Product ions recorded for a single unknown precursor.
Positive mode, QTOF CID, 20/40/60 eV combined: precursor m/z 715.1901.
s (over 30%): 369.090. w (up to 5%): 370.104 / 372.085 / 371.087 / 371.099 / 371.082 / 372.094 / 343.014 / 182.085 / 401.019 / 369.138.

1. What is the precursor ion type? [2M+Na]+
2. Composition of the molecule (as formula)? C14H19FN2O5S
3. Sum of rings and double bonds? 6
4. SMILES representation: COC(=O)C(C)(C)NC(=O)CCNS(=O)(=O)c1ccc(F)cc1
